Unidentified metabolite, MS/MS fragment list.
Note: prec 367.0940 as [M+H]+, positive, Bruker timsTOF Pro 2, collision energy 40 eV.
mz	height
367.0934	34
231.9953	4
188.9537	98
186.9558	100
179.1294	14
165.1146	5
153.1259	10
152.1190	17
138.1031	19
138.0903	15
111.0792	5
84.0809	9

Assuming [M+H]+, subtracting the adduct gives 367.0940 - 1.0073 = 366.0867 Da for the neutral.
Elemental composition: C16H20BrFN4, +3.2 ppm, RDBE 8.
MS2 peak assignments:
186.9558 C7H5BrF+, loss of C9H16N4
179.1294 C9H15N4+, loss of C7H6BrF
153.1259 C8H15N3+, loss of C8H6BrFN
152.1190 C8H14N3+, loss of C8H7BrFN
138.1031 C7H12N3+, loss of C9H9BrFN
138.0903 C6H10N4+, loss of C10H11BrF
111.0792 C5H9N3+, loss of C11H12BrFN
These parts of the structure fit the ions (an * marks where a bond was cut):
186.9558 *Cc1ccc(Br)c(F)c1
179.1294 *N1CCn2c(CC(C)C)nnc2C1
Identified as 7-[(4-bromo-3-fluorophenyl)methyl]-3-(2-methylpropyl)-5H,6H,7H,8H-[1,2,4]triazolo[4,3-a]pyrazine (C16H20BrFN4); SMILES: N1(Cc2ccc(Br)c(F)c2)CCn2c(CC(C)C)nnc2C1
